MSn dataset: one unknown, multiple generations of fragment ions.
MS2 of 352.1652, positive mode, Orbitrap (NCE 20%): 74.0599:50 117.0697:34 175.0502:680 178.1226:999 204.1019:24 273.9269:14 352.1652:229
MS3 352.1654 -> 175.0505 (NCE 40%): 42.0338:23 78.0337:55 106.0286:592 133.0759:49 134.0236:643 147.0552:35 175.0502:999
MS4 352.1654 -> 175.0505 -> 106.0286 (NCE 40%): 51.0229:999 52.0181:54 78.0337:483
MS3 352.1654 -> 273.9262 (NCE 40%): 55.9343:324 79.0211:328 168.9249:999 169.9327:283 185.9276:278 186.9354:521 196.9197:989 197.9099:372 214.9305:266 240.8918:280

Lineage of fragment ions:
C20H22N3O3+ -(C11H15NO)-> C9H7N2O2+ -(C3H3NO)-> C6H4NO+
Which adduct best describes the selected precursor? [M+H]+. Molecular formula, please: C20H21N3O3. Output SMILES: Cc1nc2cc(NC(=O)N3CCOC(Cc4ccccc4)C3)ccc2o1.
